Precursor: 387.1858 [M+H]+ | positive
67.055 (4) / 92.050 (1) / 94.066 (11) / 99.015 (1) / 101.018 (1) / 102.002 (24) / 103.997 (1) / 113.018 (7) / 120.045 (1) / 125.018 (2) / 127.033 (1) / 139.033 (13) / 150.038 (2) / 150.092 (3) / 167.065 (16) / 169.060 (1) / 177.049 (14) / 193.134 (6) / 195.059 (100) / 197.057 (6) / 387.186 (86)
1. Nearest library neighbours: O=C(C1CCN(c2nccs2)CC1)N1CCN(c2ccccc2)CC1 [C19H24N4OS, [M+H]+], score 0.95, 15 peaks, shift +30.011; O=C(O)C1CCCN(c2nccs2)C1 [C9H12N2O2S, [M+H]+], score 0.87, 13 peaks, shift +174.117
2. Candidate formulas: C20H26N4O2S (+2.3 ppm), C12H22N10O5 (+2.7 ppm), C17H27F5N2S (-7.7 ppm); 90 CHNOPSFCl formulas within 10 ppm
3. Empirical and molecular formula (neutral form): C20H26N4O2S
4. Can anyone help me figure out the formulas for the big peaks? 195.059 C9H11N2OS+; 177.049 C9H9N2S+; 167.065 C8H11N2S+
5. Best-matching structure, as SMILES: COc1ccccc1N1CCN(C(=O)C2CCN(c3nccs3)CC2)CC1
6. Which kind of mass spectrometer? Bruker timsTOF Pro 2
7. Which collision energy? 20/40/60 eV combined
8. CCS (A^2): 195.3
